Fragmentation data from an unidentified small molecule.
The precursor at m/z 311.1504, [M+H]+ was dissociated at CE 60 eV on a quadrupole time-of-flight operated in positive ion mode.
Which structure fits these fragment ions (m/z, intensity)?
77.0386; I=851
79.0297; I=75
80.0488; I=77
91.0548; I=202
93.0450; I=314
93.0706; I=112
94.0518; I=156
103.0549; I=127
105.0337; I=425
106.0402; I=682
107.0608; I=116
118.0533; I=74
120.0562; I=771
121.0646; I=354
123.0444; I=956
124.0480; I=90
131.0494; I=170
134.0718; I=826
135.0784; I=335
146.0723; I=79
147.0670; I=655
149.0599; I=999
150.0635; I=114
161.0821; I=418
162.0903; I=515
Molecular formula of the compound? C17H18N4O2. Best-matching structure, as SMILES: C1COc2ccc(CNc3cnc4c(c3)c(C)nn4C)cc2O1.
